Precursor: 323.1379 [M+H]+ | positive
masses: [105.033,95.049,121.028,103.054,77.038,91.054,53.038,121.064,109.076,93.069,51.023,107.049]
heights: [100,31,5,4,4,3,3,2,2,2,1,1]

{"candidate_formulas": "C14H18F4N2O2 (+0.6 ppm), C15H22F3O2P (-1.0 ppm), C11H22N4O5S (-1.5 ppm), C9H19ClF4N6 (+3.2 ppm), C19H18N2O3 (-3.5 ppm); 24 CHNOPSFCl formulas within 5 ppm", "formula": "C19H18N2O3", "smiles": "N#CCCN(CC1COc2ccccc2O1)C(=O)c1ccccc1", "name": "N-(2-cyanoethyl)-N-(2,3-dihydro-1,4-benzodioxin-2-ylmethyl)benzamide", "instrument": "Orbitrap ID-X", "collision_energy": "NCE 60"}
